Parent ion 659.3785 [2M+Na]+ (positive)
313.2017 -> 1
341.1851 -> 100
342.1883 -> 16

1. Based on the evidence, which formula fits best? C18H26N2O3
2. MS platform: Bruker timsTOF Pro 2
3. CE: 20/40/60 eV combined
4. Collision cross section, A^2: 257.5
